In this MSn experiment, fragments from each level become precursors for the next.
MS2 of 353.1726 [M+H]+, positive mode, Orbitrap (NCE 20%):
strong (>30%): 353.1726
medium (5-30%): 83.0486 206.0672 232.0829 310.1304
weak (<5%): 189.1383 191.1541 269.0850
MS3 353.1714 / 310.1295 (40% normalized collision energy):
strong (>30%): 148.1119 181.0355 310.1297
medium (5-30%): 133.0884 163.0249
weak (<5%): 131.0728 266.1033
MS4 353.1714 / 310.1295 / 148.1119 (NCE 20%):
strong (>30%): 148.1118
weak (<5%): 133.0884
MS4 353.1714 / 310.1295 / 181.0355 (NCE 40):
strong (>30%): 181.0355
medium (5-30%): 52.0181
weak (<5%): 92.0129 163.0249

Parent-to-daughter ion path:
C18H21N6O2+, minus C2H5N gives C16H16N5O2+, minus C6H2N4O2 gives C10H14N+
formula: C18H20N6O2
smiles: Cc1cccc(N2CCN(C(=O)c3[nH]nc4c(=O)[nH]cnc34)CC2)c1C
